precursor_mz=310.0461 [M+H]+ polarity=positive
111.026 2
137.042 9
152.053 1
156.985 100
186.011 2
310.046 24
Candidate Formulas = C15H13ClFNOS (-0.7 ppm), C16H11N3S2 (-2.0 ppm), C12H8FN3O6 (-2.9 ppm), C9H8N7O4P (+4.2 ppm); 31 CHNOPSFCl formulas within 5 ppm
Formula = C15H13ClFNOS
Rdbe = 9
Smiles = O=C(c1ccc(F)cc1Cl)N1CCC(c2cccs2)C1
Instrument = Orbitrap ID-X
Collision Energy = NCE 30%
